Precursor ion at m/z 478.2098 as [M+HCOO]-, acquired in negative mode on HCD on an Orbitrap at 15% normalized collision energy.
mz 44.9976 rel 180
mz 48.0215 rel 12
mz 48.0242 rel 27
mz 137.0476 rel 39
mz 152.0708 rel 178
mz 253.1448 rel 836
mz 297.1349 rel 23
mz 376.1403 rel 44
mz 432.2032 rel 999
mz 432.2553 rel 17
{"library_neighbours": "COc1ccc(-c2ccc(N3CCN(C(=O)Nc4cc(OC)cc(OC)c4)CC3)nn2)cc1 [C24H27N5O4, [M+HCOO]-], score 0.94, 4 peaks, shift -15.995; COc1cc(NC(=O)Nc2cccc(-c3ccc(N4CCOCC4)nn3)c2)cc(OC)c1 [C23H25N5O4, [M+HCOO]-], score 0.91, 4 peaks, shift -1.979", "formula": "C24H27N5O3", "smiles": "COc1ccc(NC(=O)Nc2cccc(-c3ccc(N4CCCCC4)nn3)c2)c(OC)c1", "name": "3-(2,4-DIMETHOXYPHENYL)-1-{3-[6-(PIPERIDIN-1-YL)PYRIDAZIN-3-YL]PHENYL}UREA"}
